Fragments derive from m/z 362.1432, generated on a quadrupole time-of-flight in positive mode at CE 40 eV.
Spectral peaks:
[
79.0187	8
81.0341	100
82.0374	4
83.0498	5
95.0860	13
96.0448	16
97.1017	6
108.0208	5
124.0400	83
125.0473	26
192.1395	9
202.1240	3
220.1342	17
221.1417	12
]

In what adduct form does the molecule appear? [M+H]+
Anyone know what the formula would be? C19H23NO4S
Give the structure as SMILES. CC1CCCCC1NC(=O)c1ccc(CS(=O)(=O)c2ccccc2)o1
